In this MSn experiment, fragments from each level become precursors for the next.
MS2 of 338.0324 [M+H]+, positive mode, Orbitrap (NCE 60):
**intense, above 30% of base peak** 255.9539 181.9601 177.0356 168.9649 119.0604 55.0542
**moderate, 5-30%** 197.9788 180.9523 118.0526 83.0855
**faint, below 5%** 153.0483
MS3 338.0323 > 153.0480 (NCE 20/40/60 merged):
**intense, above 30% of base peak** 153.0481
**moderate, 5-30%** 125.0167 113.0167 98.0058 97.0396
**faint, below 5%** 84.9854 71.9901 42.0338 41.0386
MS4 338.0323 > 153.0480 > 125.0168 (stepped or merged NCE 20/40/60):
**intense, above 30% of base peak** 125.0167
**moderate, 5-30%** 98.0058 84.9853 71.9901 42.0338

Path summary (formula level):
C14H17BrN3S+ -(C7H8BrN)-> C7H9N2S+ -(C2H4)-> C5H5N2S+
Formula: C14H16BrN3S
Smiles: S=c1[nH]nc(-c2ccccc2Br)n1C1CCCCC1
